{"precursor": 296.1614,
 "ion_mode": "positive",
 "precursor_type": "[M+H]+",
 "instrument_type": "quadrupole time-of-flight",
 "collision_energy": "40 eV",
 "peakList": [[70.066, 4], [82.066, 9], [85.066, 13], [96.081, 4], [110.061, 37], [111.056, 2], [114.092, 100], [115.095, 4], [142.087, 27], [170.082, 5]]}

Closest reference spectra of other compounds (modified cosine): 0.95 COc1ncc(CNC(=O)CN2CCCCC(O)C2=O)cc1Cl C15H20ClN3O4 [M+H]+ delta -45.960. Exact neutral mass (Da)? 295.1532. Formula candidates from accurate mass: C17H20F3N (-2.2 ppm), C14H21N3O4 (+3.1 ppm), C8H22N7O3P (+6.6 ppm); 20 CHNOPSFCl formulas within 10 ppm. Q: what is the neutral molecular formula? C14H21N3O4. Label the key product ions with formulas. 170.082 C8H12NO3+, 142.087 C7H12NO2+, 114.092 C6H12NO+, 110.061 C6H8NO+, 96.081 C6H10N+, 85.066 C5H9O+, 82.066 C5H8N+, 70.066 C4H8N+. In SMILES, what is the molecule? CCc1ncc(CNC(=O)CN2CCCCC(O)C2=O)o1. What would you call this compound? N-[(2-ethyl-1,3-oxazol-5-yl)methyl]-2-(3-hydroxy-2-oxoazepan-1-yl)acetamide.
